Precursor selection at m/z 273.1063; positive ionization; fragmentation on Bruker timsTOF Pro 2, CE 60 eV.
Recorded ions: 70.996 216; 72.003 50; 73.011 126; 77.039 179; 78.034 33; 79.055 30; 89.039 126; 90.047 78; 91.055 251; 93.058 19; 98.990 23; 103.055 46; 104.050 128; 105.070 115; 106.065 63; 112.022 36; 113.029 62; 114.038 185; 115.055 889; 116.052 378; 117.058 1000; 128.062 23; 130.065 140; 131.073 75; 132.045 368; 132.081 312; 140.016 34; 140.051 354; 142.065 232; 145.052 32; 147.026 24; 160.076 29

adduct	[M+H]+
neutral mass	272.0983
formula	C15H16N2OS
precursor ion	C15H17N2OS+
fragments	140.051 C10H6N+; 132.081 C9H10N+; 132.045 C8H6NO+; 117.058 C8H7N+; 115.055 C9H7+
groups	amide; benzene ring; thiazole
name	1-(2,4-dimethyl-1,3-thiazole-5-carbonyl)-2-methyl-2,3-dihydro-1H-indole
smiles	Cc1nc(C)c(C(=O)N2c3ccccc3CC2C)s1
